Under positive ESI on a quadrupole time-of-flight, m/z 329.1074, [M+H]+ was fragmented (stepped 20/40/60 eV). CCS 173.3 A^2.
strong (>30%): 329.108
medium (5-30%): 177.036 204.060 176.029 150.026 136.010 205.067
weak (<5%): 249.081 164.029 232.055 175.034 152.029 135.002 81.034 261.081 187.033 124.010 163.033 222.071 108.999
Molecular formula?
C16H16N4O2S
Structure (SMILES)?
O=C(NCc1ccco1)C1CCCN1c1ncnc2ccsc12
